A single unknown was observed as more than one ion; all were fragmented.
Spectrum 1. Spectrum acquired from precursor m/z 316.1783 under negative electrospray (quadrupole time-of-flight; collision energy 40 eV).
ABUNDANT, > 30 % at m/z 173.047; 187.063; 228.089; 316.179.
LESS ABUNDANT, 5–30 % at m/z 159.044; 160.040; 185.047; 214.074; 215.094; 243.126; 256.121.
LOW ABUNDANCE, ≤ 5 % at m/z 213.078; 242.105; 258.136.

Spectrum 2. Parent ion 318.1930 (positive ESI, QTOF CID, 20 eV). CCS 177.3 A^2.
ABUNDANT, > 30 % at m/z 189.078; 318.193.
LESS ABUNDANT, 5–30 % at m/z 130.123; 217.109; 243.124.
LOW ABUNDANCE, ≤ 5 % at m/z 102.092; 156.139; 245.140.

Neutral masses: 317.1856 from 316.1783 as [M-H]-, 317.1857 from 318.1930 as [M+H]+.
Which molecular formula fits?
C16H23N5O2
What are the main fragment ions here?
from the [M-H]- precursor, 228.089 C11H10N5O-, 215.094 C11H11N4O-, 187.063 C9H7N4O-, 185.047 C9H5N4O-, 173.047 C8H5N4O-
Inferred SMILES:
CCC1CN(c2nccc3c(=O)[nH]cnc23)CCN1CCOC
